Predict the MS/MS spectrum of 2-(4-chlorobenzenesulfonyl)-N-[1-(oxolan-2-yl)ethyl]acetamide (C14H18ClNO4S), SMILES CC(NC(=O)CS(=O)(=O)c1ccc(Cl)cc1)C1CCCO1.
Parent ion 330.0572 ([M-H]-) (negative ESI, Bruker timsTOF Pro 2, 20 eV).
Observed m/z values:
(125.0165,5)
(188.9782,100)
(224.0850,7)
(330.0572,12)
CCS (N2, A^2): 177.9
